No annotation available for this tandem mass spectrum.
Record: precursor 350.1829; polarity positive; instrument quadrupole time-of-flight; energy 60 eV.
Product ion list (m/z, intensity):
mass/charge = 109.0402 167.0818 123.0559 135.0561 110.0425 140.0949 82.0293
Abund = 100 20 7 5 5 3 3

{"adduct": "[M+H]+", "formula": "C16H23N5O4", "smiles": "COCCn1cc(C(=O)NC2COCC2Oc2cnn(C)c2)c(C)n1"}
